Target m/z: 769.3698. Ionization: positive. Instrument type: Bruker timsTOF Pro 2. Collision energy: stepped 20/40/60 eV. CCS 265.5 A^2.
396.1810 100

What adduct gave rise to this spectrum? [2M+Na]+
Give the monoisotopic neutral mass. 373.1914
Formula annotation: C19H24FN5O2
Assign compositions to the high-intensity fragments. 396.1810 C19H24FN5NaO2+
What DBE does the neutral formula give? 10
